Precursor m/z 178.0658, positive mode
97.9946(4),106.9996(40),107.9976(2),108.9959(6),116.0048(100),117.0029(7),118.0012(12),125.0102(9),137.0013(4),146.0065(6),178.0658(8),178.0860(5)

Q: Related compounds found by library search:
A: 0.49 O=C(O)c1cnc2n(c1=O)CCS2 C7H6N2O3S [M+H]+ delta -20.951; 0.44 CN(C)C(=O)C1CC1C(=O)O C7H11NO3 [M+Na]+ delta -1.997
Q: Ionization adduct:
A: [M+H-H2O]+
Q: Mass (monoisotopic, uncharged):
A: 195.0696
Q: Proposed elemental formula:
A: C10H10FNO2
Q: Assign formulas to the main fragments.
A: 116.0048 C8HF+
Q: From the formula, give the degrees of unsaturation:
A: 6
Q: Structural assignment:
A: O=C(O)c1cc(F)cc2c1CNCC2
Q: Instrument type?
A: Orbitrap ID-X
Q: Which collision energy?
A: 20% (normalized)
